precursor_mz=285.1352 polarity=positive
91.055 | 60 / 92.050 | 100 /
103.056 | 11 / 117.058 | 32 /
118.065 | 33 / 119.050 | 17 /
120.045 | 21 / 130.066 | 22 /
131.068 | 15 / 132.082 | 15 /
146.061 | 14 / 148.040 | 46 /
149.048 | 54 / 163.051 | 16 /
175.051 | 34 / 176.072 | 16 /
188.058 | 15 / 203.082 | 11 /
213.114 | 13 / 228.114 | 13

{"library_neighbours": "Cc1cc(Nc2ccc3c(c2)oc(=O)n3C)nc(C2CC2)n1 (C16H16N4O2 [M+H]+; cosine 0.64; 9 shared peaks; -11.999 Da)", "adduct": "[M+H]+", "candidate_formulas": "C12H17FN4O3 (-1.9 ppm), C15H16N4O2 (+2.1 ppm), C11H21FO7 (+2.8 ppm), C8H13FN10O (+7.5 ppm); 25 CHNOPSFCl formulas within 10 ppm", "formula": "C15H16N4O2", "name": "3-methyl-6-[(2,5,6-trimethylpyrimidin-4-yl)amino]-2,3-dihydro-1,3-benzoxazol-2-one", "smiles": "Cc1nc(C)c(C)c(Nc2ccc3c(c2)oc(=O)n3C)n1", "instrument": "Bruker timsTOF Pro 2", "collision_energy": "60 eV", "ccs": "172.4"}
